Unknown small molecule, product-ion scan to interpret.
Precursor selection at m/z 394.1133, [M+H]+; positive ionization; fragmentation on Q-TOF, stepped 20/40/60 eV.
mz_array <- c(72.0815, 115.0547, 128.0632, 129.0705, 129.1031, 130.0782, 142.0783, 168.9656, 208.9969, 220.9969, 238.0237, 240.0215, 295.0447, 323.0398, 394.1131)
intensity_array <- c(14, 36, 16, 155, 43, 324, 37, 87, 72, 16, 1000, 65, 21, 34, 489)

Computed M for [M+H]+: 394.1133 - 1.0073 = 393.1060
Allowing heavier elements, C18H24BrN3O2 fits at +2.1 ppm (RDBE 8).
Taking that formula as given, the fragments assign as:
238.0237 C11H13BrN+, loss of C7H12N2O2
208.9969 C10H10Br+, loss of C8H15N3O2
168.9656 C7H6Br+, loss of C11H19N3O2
142.0783 C11H10+, loss of C7H15BrN3O2
130.0782 C10H10+, loss of C8H15BrN3O2
129.1031 C6H13N2O+, loss of C12H12BrNO
129.0705 C10H9+, loss of C8H16BrN3O2
Fragment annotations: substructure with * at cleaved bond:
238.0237 *CN1CCCC1c1cccc(Br)c1
208.9969 *CCCC(*)c1cccc(Br)c1
168.9656 *C(*)c1cccc(Br)c1
129.1031 *NCC(=O)N1CCCC1
The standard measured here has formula C18H24BrN3O2 and structure O=C(CN1CCCC1c1cccc(Br)c1)NCC(=O)N1CCCC1.
